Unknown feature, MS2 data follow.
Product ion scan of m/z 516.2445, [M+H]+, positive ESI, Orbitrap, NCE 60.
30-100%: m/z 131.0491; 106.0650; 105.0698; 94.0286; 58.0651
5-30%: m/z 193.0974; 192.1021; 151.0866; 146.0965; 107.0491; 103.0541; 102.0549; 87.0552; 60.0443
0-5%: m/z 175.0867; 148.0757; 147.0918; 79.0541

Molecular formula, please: C25H33N5O7
Propose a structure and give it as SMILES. CCC(NC(=O)CC(NC(=O)C(CO)NC(=O)C(CC)NC(=O)c1ccc[nH]1)c1ccccc1)C(=O)O
Give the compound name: Asterinin D
Source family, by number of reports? Asteraceae
